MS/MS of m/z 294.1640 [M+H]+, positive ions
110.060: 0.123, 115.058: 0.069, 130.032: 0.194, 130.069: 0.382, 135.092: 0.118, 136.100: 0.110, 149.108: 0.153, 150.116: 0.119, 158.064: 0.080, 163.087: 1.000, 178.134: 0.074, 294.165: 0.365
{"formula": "C15H23N3OS", "name": "2-methyl-3-[4-(methylsulfanyl)piperidine-1-carbonyl]-4,5,6,7-tetrahydro-2H-indazole", "smiles": "CSC1CCN(C(=O)c2c3c(nn2C)CCCC3)CC1", "instrument": "Bruker timsTOF Pro 2", "collision_energy": "40 eV", "ccs": "173.5"}
